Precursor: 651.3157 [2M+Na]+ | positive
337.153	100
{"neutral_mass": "314.1630", "formula": "C18H22N2O3", "instrument": "Bruker timsTOF Pro 2", "collision_energy": "20 eV", "ccs": "277.8"}
